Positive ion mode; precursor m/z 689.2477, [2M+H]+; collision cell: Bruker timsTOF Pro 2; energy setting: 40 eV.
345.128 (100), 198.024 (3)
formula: C18H20N2O3S
